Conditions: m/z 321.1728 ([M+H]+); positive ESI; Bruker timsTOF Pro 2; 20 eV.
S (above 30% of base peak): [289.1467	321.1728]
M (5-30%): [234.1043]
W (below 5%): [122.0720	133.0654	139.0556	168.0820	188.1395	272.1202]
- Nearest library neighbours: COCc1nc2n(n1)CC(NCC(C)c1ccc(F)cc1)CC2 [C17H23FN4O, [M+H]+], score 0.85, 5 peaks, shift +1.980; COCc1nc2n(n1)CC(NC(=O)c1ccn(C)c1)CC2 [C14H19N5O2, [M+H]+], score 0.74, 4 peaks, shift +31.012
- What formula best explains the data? C16H21FN4O2
- Annotate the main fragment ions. 289.1467 C15H18FN4O+
- What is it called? N-[(2-fluoro-3-methoxyphenyl)methyl]-2-(methoxymethyl)-5H,6H,7H,8H-[1,2,4]triazolo[1,5-a]pyridin-6-amine
- Can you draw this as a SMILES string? COCc1nc2n(n1)CC(NCc1cccc(OC)c1F)CC2
